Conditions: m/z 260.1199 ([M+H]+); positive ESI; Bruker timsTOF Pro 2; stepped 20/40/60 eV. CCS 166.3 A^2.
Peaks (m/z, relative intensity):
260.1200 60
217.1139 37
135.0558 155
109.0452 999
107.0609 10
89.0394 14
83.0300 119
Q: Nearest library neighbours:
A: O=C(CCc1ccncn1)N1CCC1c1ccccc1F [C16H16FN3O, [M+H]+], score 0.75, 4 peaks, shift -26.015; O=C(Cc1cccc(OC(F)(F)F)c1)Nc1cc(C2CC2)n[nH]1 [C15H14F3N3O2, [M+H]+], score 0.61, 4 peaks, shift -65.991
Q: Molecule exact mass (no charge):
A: 259.1121
Q: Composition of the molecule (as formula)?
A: C14H14FN3O
Q: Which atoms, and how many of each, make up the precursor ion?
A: C14H15FN3O+
Q: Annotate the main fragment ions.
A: 135.0558 C7H7N2O+; 109.0452 C7H6F+
Q: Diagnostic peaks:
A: 109.0452 = fluorobenzyl
Q: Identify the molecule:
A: 1-cyclopropyl-N-[(4-fluorophenyl)methyl]-1H-imidazole-4-carboxamide
Q: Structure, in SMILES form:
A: O=C(NCc1ccc(F)cc1)c1cn(C2CC2)cn1
